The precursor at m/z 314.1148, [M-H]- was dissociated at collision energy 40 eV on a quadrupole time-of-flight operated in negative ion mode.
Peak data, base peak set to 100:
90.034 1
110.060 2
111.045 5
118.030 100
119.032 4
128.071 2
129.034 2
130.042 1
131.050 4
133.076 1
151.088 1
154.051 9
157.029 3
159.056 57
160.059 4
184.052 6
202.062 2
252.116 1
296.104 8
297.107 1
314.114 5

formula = C16H17N3O4
smiles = C(=O)(NC1CCC(C(=O)O)C1)c1cc(-c2ccccc2O)[nH]n1
